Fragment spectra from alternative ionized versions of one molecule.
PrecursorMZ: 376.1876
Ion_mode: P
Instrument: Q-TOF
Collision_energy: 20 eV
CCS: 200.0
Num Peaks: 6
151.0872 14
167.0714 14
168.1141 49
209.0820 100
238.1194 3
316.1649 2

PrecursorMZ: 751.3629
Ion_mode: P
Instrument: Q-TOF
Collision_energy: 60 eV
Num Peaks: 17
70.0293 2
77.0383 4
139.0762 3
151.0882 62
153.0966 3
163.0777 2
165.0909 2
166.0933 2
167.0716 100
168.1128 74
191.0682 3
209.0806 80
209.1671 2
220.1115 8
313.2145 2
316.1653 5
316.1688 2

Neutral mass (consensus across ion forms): 375.1803 from 376.1876 as [M+H]+, 375.1778 from 751.3629 as [2M+H]+
Question: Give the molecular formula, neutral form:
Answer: C19H25N3O5
Question: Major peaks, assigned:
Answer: from the [M+H]+ precursor, 209.0820 C11H13O4+, 168.1141 C8H14N3O+, 167.0714 C9H11O3+, 151.0872 C8H11N2O+
Question: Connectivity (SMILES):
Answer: [nH]1nc(C(C)(C)C)cc1C(=O)NC(CC(=O)O)c1ccc(OC)c(OC)c1
